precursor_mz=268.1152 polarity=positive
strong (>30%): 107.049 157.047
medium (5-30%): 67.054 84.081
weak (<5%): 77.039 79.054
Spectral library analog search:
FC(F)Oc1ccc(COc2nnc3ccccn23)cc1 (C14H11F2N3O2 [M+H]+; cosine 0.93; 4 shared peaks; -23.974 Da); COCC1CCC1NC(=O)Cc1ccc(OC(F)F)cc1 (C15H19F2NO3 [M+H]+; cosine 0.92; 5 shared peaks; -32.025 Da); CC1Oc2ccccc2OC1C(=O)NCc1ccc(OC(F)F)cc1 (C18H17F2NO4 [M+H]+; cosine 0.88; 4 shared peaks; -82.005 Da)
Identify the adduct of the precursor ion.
[M+H-H2O]+
Neutral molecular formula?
C14H17F2NO3
Annotated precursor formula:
C14H16F2NO2+
Loss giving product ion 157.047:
C6H9NO
Which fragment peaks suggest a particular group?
107.049 = hydroxybenzyl; 77.039 = phenyl
Structure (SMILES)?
O=C(Cc1ccc(OC(F)F)cc1)NCC1(O)CCC1
Which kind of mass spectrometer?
Bruker timsTOF Pro 2
Which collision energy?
40 eV
CCS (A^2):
162.2
